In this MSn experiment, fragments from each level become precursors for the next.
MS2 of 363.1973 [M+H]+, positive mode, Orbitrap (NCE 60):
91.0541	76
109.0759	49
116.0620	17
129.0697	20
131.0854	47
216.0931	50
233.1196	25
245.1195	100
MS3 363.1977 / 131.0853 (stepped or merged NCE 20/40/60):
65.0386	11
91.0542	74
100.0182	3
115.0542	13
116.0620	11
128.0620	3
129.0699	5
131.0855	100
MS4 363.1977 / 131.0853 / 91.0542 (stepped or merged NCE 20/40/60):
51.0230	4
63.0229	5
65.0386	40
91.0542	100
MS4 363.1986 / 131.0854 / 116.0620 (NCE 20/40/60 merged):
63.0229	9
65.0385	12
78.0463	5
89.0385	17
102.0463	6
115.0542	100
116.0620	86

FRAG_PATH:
C22H24FN4+, minus C12H13FN4 gives C10H11+, minus C3H4 gives C7H7+
C22H24FN4+, minus C12H13FN4 gives C10H11+, minus CH3 gives C9H8+
{"formula": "C22H23FN4", "class": "Tetrahydroisoquinolines", "smiles": "c1cccc2c1C(C)N(c1nc(Nc3ccc(F)cc3)nc(C)c1C)CC2", "name": "Revaprazan"}
